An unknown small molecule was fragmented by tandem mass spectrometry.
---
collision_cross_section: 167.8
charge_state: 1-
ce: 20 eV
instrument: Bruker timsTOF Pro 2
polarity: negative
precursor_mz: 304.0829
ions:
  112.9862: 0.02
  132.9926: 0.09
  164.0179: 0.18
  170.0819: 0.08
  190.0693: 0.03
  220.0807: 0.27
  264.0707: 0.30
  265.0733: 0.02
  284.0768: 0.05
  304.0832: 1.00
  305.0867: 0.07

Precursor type [M-H]-; M(neutral) = 304.0829 + 1.0073 = 305.0902 Da.
Of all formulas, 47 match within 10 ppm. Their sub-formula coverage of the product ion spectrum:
C13H17F2NO3S +1.5 ppm, 94%
C11H19F4NS2 +2.2 ppm, 88%
C10H18F3NO4S -2.3 ppm, 77%
C7H18F2N5O2PS +4.9 ppm, 94%
C11H14F3N5S -6.6 ppm, 87%
Tied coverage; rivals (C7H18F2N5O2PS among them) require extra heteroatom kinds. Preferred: C13H17F2NO3S, +1.5 ppm, RDBE 5.
How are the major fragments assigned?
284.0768 C13H15FNO3S-, loss of hydrogen fluoride (FH)
264.0707 C13H14NO3S-, loss of F2H2
220.0807 C12H14NOS-, loss of CH2F2O2
190.0693 C11H12NS-, loss of C2H4F2O3
164.0179 C8H6NOS-, loss of C5H10F2O2
132.9926 C5H3F2S-, loss of C8H13NO3
Parts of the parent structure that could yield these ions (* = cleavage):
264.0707 *C(*)c1sccc1C(=O)NCCC1(O)CCCOC1
132.9926 *c1ccsc1C(F)F
The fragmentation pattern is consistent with O=C(NCCC1(O)CCCOC1)c1ccsc1C(F)F, formula C13H17F2NO3S.
